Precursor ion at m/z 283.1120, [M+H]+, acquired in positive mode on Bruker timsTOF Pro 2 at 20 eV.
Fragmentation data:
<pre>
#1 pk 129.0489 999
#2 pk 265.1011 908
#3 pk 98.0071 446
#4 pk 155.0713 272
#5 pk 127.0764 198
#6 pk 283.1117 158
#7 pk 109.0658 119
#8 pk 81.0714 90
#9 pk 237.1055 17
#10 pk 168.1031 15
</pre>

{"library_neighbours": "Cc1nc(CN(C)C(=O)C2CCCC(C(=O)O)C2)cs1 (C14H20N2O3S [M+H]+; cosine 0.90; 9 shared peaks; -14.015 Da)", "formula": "C13H18N2O3S", "smiles": "CN(Cc1cscn1)C(=O)C1CCCC(C(=O)O)C1"}
